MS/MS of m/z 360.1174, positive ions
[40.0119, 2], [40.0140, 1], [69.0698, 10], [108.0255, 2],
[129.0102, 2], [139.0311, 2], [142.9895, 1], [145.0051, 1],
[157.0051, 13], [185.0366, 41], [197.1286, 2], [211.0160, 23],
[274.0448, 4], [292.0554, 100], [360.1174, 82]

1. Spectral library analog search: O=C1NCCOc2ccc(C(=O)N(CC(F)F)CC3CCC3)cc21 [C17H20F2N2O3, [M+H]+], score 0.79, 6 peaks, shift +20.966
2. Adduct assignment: [M+H]+
3. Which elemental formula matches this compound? C17H20ClF2NO3
4. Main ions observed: 292.0554 C12H13ClF2NO3+; 211.0160 C10H8ClO3+; 185.0366 C9H10ClO2+
5. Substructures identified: amide, benzene ring, aryl chloride
6. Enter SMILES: O=C(c1cc(Cl)c2c(c1)OCCCO2)N(CC(F)F)CC1CCC1
7. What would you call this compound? 9-chloro-N-(cyclobutylmethyl)-N-(2,2-difluoroethyl)-3,4-dihydro-2H-1,5-benzodioxepine-7-carboxamide
8. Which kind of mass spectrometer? Orbitrap ID-X
9. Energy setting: NCE 20
